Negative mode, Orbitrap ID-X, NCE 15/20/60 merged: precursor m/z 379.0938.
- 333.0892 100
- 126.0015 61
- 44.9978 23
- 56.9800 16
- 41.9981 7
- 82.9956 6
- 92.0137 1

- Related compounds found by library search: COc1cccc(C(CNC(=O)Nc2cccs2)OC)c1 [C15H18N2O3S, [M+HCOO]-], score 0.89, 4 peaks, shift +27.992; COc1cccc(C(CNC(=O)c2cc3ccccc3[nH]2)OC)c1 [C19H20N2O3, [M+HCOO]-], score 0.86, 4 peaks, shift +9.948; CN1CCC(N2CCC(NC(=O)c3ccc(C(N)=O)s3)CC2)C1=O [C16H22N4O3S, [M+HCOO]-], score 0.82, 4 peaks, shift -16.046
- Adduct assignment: [M+HCOO]-
- Neutral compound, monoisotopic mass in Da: 334.0963
- Candidate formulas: C11H15F5N2O4 (+1.2 ppm), C14H17F3N2O2S (-2.1 ppm), C14H15ClN6O2 (+3.3 ppm), C8H17ClF2N6O4 (-3.6 ppm), C7H17F3N8S2 (-4.1 ppm); 43 CHNOPSFCl formulas within 5 ppm
- Anyone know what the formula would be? C14H17F3N2O2S
- Product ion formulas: 333.0892 C14H16F3N2O2S-, 126.0015 C5H4NOS-, 82.9956 C4H3S-, 41.9981 CNO-
- 2D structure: NC(=O)c1ccc(C(=O)NCC2CCC(C(F)(F)F)CC2)s1
